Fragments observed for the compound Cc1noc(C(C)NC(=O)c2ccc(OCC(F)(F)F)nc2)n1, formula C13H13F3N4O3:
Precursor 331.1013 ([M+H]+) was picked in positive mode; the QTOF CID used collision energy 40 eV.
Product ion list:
strong (>30%): 204.027 [C8H5F3NO2+]
medium (5-30%): 93.020 136.037 176.033 [C7H5F3NO+]
weak (<5%): 95.014 101.020 205.024
Collision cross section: 176.3
